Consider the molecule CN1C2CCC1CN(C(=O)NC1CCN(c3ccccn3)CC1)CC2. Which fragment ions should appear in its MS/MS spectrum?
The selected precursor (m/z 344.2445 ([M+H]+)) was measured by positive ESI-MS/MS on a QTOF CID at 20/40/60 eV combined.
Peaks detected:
strong (>30%) | 141.139 [C8H17N2+]; 204.114 [C11H14N3O+]
medium (5-30%) | 107.061 [C6H7N2+]; 113.108 [C6H13N2+]; 133.077 [C8H9N2+]; 161.108 [C10H13N2+]; 167.119 [C9H15N2O+]; 344.245 [C19H30N5O+]
weak (<5%) | 78.035 [C5H4N+]; 96.082 [C6H10N+]; 98.097 [C6H12N+]; 111.056 [C5H7N2O+]; 159.093 [C10H11N2+]
